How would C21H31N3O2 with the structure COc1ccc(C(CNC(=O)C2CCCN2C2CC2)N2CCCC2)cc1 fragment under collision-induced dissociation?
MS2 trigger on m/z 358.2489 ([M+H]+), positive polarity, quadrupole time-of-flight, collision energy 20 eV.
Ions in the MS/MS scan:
m/z:358.2494 ab:169 id:C21H32N3O2+; m/z:287.1759 ab:999 id:C17H23N2O2+; m/z:259.1798 ab:20 id:C16H23N2O+; m/z:190.1234 ab:166 id:C12H16NO+; m/z:110.0968 ab:129 id:C7H12N+
